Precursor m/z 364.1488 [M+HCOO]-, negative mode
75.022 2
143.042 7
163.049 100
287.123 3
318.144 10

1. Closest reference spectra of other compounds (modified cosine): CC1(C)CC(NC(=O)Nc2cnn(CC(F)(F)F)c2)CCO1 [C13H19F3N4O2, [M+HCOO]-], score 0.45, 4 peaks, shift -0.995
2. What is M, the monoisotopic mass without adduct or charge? 319.1508
3. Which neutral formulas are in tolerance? C14H20F3N3O2 (-0.5 ppm), C12H25N5OS2 (+1.7 ppm), C16H24ClF2NO (-2.7 ppm), C11H24ClF2N3O3 (+9.9 ppm); 30 CHNOPSFCl formulas within 10 ppm
4. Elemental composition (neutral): C14H20F3N3O2
5. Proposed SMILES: COC1(C(C)NC(=O)c2cn(CC(F)(F)F)nc2C)CCC1
6. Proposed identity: N-[1-(1-methoxycyclobutyl)ethyl]-3-methyl-1-(2,2,2-trifluoroethyl)-1H-pyrazole-4-carboxamide
7. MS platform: Bruker timsTOF Pro 2
8. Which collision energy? 40 eV
9. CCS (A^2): 181.5
